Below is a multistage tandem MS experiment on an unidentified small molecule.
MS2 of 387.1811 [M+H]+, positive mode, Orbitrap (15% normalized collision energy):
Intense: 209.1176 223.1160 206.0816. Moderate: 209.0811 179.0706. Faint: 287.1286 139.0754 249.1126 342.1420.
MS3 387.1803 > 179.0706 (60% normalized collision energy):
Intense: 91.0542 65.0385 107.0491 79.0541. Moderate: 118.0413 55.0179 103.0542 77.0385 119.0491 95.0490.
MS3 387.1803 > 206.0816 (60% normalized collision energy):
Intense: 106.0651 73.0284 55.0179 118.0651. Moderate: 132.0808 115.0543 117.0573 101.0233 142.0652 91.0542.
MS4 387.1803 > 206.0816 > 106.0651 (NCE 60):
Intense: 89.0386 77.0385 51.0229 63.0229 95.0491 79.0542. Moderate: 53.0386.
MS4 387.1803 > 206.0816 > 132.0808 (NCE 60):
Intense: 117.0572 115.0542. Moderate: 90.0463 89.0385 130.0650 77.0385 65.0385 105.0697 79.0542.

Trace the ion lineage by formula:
C22H27O6+ -(C12H16O3)-> C10H11O3+
Question: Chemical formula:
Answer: C22H26O6
Question: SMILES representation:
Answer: COc1cc(C=CC=O)ccc1OC(C)Cc1cc(OC)c(OC)c(OC)c1
